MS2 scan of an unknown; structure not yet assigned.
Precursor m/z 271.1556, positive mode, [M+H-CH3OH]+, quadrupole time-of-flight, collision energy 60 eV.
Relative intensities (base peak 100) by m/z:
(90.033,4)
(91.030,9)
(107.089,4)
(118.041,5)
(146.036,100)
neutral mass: 302.1743
formula: C16H22N4O2
rdbe: 8
smiles: COCCC1(CNC(=O)c2cnn3ncccc23)CCCC1
